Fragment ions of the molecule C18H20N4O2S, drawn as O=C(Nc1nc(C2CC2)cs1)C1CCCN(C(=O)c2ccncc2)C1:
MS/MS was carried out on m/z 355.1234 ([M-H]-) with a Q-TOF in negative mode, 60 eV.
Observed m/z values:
- Mz 147.0562, intensity 100, annotation C8H7N2O-
- Mz 78.0340, intensity 86, annotation C5H4N-
- Mz 257.1040, intensity 27
- Mz 105.0447, intensity 25, annotation C6H5N2-
- Mz 122.0238, intensity 25
- Mz 120.0446, intensity 21, annotation C7H6NO-
- Mz 139.0329, intensity 15, annotation C6H7N2S-
- Mz 97.9934, intensity 6, annotation C3H2N2S-
